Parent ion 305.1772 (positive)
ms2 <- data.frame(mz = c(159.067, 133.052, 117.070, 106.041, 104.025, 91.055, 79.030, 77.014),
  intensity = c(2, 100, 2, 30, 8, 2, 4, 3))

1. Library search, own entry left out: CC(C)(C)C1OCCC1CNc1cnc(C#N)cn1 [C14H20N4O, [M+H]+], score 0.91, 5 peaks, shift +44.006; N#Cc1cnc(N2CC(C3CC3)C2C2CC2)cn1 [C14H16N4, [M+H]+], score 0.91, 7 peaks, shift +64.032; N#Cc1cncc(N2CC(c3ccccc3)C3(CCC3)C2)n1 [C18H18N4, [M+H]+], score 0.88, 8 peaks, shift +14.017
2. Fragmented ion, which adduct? [M+H]+
3. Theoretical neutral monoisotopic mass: 304.1688
4. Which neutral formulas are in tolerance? C19H20N4 (+3.7 ppm), C14H26FN2O2P (-5.5 ppm), C11H24N6O2S (+5.8 ppm), C15H26ClFN2O (-6.1 ppm); 19 CHNOPSFCl formulas within 10 ppm
5. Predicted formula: C19H20N4
6. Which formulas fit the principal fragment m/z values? 133.052 C6H5N4+; 106.041 C5H4N3+; 104.025 C5H2N3+
7. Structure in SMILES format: N#Cc1cnc(N2CC3(CCCCC3)C2c2ccccc2)cn1
8. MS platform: Bruker timsTOF Pro 2
9. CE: 40 eV
10. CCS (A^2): 178.8
